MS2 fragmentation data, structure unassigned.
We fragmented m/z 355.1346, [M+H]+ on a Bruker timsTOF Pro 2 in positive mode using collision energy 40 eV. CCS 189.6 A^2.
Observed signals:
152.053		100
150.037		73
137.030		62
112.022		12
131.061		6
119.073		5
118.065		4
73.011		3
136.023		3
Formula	C17H18N6OS
Smiles	Cc1cnc(C(NC(=O)Cc2ccc(-n3cnnn3)cc2)C2CC2)s1
